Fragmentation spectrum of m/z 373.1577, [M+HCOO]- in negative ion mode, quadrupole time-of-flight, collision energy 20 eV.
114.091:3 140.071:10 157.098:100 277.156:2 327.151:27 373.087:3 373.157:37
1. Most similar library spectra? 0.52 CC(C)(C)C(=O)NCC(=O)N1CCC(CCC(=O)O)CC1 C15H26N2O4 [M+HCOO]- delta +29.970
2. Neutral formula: C16H22F2N2O3
3. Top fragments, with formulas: 327.151 C16H21F2N2O3-, 157.098 C7H13N2O2-, 140.071 C7H10NO2-, 114.091 C6H12NO-
4. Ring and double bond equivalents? 6
5. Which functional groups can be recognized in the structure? alcohol, urea, benzene ring
6. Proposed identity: 1-{2-[2-(difluoromethoxy)phenyl]ethyl}-3-(2-hydroxycyclohexyl)urea
7. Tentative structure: O=C(NCCc1ccccc1OC(F)F)NC1CCCCC1O
